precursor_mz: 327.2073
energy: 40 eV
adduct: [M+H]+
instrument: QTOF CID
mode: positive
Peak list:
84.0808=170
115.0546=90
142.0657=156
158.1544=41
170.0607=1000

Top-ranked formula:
C20H26N2O2
Product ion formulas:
170.0607 C11H8NO+, 142.0657 C10H8N+, 84.0808 C5H10N+
What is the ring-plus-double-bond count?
9
Report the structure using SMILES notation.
CC(C)COC1CCN(C(=O)c2c[nH]cc2-c2ccccc2)CC1
